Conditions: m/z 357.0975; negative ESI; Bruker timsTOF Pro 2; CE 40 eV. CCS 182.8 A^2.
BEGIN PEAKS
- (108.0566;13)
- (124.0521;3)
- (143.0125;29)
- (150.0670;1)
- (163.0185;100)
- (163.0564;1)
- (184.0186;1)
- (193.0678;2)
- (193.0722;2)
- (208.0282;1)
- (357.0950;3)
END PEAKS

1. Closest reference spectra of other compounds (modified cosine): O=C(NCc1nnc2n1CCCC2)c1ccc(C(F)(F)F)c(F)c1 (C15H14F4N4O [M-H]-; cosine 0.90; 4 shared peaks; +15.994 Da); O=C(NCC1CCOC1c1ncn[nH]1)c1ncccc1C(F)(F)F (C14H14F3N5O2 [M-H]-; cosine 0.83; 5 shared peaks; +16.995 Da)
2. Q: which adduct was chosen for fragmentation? [M-H]-
3. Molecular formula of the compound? C15H14F4N4O2
4. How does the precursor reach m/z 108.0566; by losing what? C10H7F4NO2
5. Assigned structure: O=C(NCC1CCOC1c1ncn[nH]1)c1cccc(C(F)(F)F)c1F
